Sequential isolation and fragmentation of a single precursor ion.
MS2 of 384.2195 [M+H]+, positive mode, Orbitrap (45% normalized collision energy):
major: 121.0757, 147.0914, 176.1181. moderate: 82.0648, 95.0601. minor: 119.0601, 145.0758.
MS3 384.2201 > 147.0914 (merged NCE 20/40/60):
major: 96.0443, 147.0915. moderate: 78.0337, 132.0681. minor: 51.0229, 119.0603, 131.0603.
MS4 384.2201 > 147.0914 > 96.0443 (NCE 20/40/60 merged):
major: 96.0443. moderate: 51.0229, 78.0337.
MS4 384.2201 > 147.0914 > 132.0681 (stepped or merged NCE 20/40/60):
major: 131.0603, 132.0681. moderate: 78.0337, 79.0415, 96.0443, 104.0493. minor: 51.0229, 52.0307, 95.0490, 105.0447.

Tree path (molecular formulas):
C21H27FN5O+ -(C12H16FN3O)-> C9H11N2+ -(CH3)-> C8H8N2+
1. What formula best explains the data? C21H26FN5O
2. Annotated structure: CN1CCCN(C(=O)CN2CCN(c3ccccn3)CC2)c2ccc(F)cc21
